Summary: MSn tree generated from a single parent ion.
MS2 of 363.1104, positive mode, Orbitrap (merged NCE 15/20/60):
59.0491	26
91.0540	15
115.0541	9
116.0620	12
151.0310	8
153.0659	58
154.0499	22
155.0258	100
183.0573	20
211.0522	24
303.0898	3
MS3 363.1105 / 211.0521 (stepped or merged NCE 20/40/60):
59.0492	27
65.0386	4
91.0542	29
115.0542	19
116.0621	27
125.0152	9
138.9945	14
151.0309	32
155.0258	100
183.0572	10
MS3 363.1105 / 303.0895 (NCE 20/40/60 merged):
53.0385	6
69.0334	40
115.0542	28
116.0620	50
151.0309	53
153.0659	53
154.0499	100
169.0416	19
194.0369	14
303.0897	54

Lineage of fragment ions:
C18H20ClN2O4+, minus C7H8N2O2 gives C11H12ClO2+
C18H20ClN2O4+, minus C2H4O2 gives C16H16ClN2O2+
adduct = [M+H]+
formula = C18H19ClN2O4
smiles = CCC(NC(=O)c1cc(C2CC2)on1)(C(=O)OC)c1ccc(Cl)cc1
name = methyl 2-(4-chlorophenyl)-2-[(5-cyclopropyl-1,2-oxazol-3-yl)formamido]butanoate
